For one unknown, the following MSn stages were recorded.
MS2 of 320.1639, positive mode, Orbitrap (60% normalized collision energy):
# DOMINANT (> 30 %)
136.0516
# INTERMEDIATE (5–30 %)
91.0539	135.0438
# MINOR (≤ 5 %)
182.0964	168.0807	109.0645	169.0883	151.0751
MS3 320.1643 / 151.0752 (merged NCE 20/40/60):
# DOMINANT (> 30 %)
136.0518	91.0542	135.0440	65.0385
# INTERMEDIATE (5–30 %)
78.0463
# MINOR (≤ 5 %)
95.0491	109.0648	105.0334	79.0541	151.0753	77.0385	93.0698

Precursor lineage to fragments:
C21H22NO2+, minus C12H11N gives C9H11O2+
Question: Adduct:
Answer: [M+H]+
Question: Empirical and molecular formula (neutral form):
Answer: C21H21NO2
Question: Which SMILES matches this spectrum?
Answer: COc1cccc(CNc2ccc3c4c(cccc24)CC3)c1OC
